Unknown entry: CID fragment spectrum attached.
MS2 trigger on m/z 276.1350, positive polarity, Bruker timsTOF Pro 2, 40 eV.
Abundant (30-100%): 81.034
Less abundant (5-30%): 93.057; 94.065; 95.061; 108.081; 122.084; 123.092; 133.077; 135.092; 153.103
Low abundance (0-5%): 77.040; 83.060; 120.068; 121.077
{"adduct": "[M+H]+", "neutral_mass": "275.1270", "precursor_ion": "C14H18N3O3+", "fragments": "153.103 C8H13N2O+, 135.092 C8H11N2+, 123.092 C7H11N2+, 95.061 C5H7N2+, 81.034 C5H5O+", "formula": "C14H17N3O3", "rdbe": "8", "groups": "amide; furan; pyrazole", "smiles": "Cn1cc(C2OCCC2C(=O)NCc2ccoc2)cn1"}
